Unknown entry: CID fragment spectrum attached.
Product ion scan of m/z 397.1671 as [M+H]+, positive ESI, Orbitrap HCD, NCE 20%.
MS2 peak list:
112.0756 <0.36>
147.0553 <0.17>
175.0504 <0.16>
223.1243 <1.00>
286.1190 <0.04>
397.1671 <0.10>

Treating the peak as [M+H]+ leaves a neutral of 397.1671 - 1.0073 = 396.1598 Da.
Accurate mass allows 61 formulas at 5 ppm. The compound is C21H21FN4O3 (+0.1 ppm, 13 rings plus double bonds).
Fragment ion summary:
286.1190 C15H16N3O3+, loss of C6H6FN
223.1243 C12H16FN2O+, loss of C9H6N2O2
175.0504 C9H7N2O2+, loss of C12H15FN2O
147.0553 C8H7N2O+, loss of C13H15FN2O2
112.0756 C6H10NO+, loss of C15H12FN3O2
Substructures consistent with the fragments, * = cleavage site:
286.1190 *C(=O)C1CCN(C(=O)Cn2c(=O)[nH]c3ccccc32)CC1
223.1243 *N1CCC(C(=O)Nc2cccc(F)c2)CC1
175.0504 *C(=O)Cn1c(=O)[nH]c2ccccc21
147.0553 *Cn1c(=O)[nH]c2ccccc21
ID: O=C(Nc1cccc(F)c1)C1CCN(C(=O)Cn2c(=O)[nH]c3ccccc32)CC1  FORMULA: C21H21FN4O3
